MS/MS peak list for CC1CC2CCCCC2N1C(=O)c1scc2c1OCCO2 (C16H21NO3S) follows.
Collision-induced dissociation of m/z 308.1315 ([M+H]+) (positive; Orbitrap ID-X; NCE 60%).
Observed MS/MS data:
168.9954	100	C7H5O3S+
81.0695	14	C6H9+
113.0053	14	C5H5OS+
141.0004	8	C6H5O2S+
67.0539	6	C5H7+
142.9795	4	C5H3O3S+
44.9792	3
79.0539	2	C6H7+
